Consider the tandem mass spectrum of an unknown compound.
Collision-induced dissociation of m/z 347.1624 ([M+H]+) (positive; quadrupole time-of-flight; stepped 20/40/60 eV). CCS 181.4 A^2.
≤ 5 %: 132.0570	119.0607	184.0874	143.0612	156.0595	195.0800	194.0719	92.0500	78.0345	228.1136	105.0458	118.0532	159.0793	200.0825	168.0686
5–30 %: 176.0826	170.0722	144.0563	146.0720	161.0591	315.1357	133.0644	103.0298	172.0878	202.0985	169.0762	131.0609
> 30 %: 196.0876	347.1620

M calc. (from [M+H]+): 347.1624 - 1.0073 = 346.1551 Da
My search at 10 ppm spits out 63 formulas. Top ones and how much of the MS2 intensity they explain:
C16H19FN6O2 -0.7 ppm, 100%
C17H23N4O2P -2.1 ppm, 100%
C19H18N6O +2.6 ppm, 99%
C18H23ClN4O -2.6 ppm, 99%
Coverage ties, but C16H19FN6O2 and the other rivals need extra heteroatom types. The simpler C19H18N6O is right (+2.6 ppm; RDBE 14).
Which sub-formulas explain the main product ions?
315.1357 C18H15N6+, loss of methanol (CH4O)
196.0876 C12H10N3+, loss of C7H9N3O
176.0826 C9H10N3O+, loss of C10H9N3
170.0722 C10H8N3+, loss of C9H11N3O
146.0720 C8H8N3+, loss of C11H11N3O
144.0563 C8H6N3+, loss of C11H13N3O
103.0298 C6H3N2+, loss of C13H16N4O
Product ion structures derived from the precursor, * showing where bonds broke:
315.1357 *C1CC(c2nc(-c3cccnc3)c[nH]2)N(c2ncccc2C#N)C1
176.0826 *C(CN(*)c1ncccc1C#N)OC
146.0720 *c1nc(-c2cccnc2)c[nH]1
144.0563 *c1nc(-c2cccnc2)c[nH]1
This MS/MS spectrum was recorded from COC1CC(c2nc(-c3cccnc3)c[nH]2)N(c2ncccc2C#N)C1, which has the formula C19H18N6O.
